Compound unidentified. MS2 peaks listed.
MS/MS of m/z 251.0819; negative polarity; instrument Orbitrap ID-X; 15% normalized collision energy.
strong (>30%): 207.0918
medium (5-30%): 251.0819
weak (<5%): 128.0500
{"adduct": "[M-H]-", "formula": "C15H12N2O2", "smiles": "O=C(O)c1cc2ccccc2n1Cc1ccncc1", "name": "1-[(pyridin-4-yl)methyl]-1H-indole-2-carboxylic acid"}
